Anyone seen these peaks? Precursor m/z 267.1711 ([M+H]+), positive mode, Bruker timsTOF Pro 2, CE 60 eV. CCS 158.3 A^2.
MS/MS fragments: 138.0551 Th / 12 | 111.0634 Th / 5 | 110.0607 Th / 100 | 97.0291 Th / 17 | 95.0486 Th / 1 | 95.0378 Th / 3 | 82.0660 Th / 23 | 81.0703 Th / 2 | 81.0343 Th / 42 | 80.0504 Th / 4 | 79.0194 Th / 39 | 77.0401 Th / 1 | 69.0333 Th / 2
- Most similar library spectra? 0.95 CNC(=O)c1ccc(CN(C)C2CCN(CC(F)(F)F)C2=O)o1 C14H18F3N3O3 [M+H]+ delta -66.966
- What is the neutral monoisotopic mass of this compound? 266.1630
- what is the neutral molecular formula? C14H22N2O3
- Major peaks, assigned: 110.0607 C6H8NO+; 81.0343 C5H5O+; 79.0194 C5H3O+
- Identify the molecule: 5-{[(2-hydroxycyclohexyl)(methyl)amino]methyl}-N-methylfuran-2-carboxamide
- Structure, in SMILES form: CNC(=O)c1ccc(CN(C)C2CCCCC2O)o1
